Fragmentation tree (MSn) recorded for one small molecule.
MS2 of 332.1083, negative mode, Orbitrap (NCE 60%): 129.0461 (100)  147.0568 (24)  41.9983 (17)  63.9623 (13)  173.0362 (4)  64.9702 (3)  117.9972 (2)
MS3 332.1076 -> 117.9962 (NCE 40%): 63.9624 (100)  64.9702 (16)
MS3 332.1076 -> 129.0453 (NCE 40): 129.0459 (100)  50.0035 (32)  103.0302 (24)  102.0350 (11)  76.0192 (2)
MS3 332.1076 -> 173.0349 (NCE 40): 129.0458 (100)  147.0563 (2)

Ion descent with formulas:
C16H18N3O3S- -(C13H14N2O)-> C3H4NO2S-
C16H18N3O3S- -(C8H13NO3S)-> C8H5N2-
Q: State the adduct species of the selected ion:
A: [M-H]-
Q: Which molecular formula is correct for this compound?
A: C16H19N3O3S
Q: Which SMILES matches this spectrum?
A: CC1(C)CC(NC(=O)c2ccnc3ccncc23)CCS1(=O)=O
